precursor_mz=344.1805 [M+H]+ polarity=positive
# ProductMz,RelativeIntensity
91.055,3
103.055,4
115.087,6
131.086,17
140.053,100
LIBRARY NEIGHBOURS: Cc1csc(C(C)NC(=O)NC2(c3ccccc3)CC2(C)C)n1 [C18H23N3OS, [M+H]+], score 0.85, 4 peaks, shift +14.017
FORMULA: C19H25N3OS
FRAGMENTS: 140.053 C7H10NS+; 131.086 C10H11+; 115.087 C5H11N2O+; 103.055 C8H7+
SMILES: Cc1csc(C(C)(C)NCC(=O)NC2(c3ccccc3)CCC2)n1
INSTRUMENT: Bruker timsTOF Pro 2
COLLISION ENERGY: 40 eV
CCS: 182.6
